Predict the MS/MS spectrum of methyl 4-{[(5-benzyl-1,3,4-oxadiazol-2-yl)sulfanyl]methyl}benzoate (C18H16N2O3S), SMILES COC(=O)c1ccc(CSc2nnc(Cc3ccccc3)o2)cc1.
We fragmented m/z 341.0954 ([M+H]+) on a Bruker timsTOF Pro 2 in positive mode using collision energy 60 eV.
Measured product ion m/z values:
77.0388, Intensität 15 C6H5+; 78.0463, Intensität 8 C6H6+; 89.0387, Intensität 5 C7H5+; 90.0466, Intensität 15 C7H6+; 91.0542, Intensität 18 C7H7+
118.0417, Intensität 11 C8H6O+; 121.0651, Intensität 100 C8H9O+; 149.0600, Intensität 6 C9H9O2+
CCS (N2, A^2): 181.8
